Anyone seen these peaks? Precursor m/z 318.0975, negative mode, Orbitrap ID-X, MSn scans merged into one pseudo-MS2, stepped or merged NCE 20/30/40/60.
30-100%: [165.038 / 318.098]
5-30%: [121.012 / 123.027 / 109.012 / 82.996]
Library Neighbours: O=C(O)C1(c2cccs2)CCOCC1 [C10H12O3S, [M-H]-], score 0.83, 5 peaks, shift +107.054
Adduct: [M-H]-
Neutral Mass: 319.1042
Candidate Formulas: C15H12F3N5 (+0.9 ppm), C17H18FNO2S (+1.7 ppm), C7H19F2N7OS2 (-4.0 ppm), C12H19ClFN5S (+4.4 ppm); 24 CHNOPSFCl formulas within 5 ppm
Formula: C17H18FNO2S
Fragments: 165.038 C9H9OS-; 123.027 C7H7S-; 121.012 C7H5S-; 109.012 C6H5S-; 82.996 C4H3S-
Smiles: O=C(NCc1ccc(F)cc1)C1(c2cccs2)CCOCC1
